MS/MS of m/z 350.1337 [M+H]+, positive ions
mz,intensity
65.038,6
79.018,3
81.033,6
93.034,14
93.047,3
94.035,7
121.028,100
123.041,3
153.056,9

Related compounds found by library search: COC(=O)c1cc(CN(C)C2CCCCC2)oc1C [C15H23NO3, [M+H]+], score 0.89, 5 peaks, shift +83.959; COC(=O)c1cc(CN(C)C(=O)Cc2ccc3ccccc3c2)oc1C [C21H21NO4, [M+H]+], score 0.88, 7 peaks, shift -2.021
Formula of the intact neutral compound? C16H19N3O6
Predicted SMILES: COC(=O)c1cc(CNC(=O)CNC(=O)NCc2ccco2)oc1C
Which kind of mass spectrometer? Bruker timsTOF Pro 2
Collision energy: 60 eV
Collision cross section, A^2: 190.0
